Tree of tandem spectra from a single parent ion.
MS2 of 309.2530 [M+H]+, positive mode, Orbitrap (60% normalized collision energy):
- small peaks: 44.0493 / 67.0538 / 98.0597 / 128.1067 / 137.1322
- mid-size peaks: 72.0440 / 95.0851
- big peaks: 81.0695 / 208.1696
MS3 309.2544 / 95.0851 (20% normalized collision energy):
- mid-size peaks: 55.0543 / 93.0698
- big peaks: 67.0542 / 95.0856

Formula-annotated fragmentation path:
C18H33N2O2+, minus C11H22N2O2 gives C7H11+
formula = C18H32N2O2
smiles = C1(C(=O)NCCN2CCC(O)CC2)CCCC2CCCCC21
